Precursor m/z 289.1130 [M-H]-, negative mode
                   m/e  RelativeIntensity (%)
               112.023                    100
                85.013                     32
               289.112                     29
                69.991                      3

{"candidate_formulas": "C6H20ClFN8S (-0.5 ppm), C14H18N4OS (+0.5 ppm), C6H17ClF2N8O (+7.2 ppm), C10H20F2O7 (+8.8 ppm); 29 CHNOPSFCl formulas within 10 ppm", "formula": "C14H18N4OS", "groups": "amide; imidazole; thiazole", "smiles": "CCc1ncsc1C(=O)NCC1CCc2nccn2C1", "instrument": "Bruker timsTOF Pro 2", "collision_energy": "20 eV", "ccs": "171.5"}
